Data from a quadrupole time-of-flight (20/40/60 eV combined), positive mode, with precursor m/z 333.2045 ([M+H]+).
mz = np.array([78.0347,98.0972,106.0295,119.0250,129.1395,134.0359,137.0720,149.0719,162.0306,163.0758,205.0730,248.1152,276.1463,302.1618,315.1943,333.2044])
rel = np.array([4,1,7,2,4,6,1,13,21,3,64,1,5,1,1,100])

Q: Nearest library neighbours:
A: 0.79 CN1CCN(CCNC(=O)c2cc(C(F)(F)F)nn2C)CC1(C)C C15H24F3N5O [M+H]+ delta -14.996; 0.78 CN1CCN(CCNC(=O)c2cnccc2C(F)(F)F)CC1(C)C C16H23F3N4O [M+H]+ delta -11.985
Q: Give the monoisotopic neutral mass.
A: 332.1961
Q: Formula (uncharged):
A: C16H24N6O2
Q: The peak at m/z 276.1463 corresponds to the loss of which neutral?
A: C3H7N
Q: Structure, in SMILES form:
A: N(CCN1CCN(C)C(C)(C)C1)C(=O)c1ccc2n[nH]c(=O)n2c1
